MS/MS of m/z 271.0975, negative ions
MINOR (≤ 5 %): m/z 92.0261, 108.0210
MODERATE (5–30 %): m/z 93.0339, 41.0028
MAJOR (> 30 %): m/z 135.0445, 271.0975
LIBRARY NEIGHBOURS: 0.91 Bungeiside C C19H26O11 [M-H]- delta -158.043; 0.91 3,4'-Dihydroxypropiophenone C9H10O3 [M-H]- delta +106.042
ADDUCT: [M-H]-
CANDIDATE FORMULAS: C16H16O4 (-0.3 ppm), C7H10F2N10 (-3.7 ppm), C10H22Cl2N2O2 (-3.9 ppm), C11H16F4O3 (+4.5 ppm), C9H13F5N4 (-4.6 ppm); 16 CHNOPSFCl formulas within 5 ppm
FORMULA: C16H16O4
PRECURSOR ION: C16H15O4-
CLASS: Linear 1,3-diarylpropanoids
NP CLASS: Shikimates and Phenylpropanoids / Flavonoids / Chalcones
SMILES: COc1cc(O)ccc1CCC(=O)c1ccc(O)cc1
NAME: Loureirin C
REPORTED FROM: Dracaena draco, Dracaena cochinchinensis and 2 more
INSTRUMENT: Orbitrap ID-X
COLLISION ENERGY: NCE 20/30/60 merged
